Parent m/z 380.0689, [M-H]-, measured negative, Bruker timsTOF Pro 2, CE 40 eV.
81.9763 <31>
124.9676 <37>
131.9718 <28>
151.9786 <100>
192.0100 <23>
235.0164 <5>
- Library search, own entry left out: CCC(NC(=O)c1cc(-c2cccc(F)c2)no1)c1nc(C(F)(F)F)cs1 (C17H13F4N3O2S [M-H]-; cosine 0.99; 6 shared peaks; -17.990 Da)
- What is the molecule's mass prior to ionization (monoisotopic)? 381.0759
- Provide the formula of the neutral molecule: C17H14F3N3O2S
- Write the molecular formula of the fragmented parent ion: C17H13F3N3O2S-
- Rings/DBs: 11
- Identify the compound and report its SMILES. CCC(NC(=O)c1cc(-c2ccccc2)no1)c1nc(C(F)(F)F)cs1
